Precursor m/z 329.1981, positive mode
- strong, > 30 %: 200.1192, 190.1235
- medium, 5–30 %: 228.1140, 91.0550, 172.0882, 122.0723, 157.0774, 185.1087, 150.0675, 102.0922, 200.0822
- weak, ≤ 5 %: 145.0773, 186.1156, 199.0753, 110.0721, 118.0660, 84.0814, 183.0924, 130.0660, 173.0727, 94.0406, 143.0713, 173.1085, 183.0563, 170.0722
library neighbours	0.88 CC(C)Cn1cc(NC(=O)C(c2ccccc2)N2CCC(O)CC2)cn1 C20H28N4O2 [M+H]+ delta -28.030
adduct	[M+H]+
formula	C18H24N4O2
diagnostic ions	91.0550 = benzyl/tropylium
groups	amide; alcohol; tertiary amine; benzene ring; piperidine; pyrazole
smiles	CCn1cc(NC(=O)C(c2ccccc2)N2CCC(O)CC2)cn1
instrument	Bruker timsTOF Pro 2
collision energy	40 eV
ccs	186.6
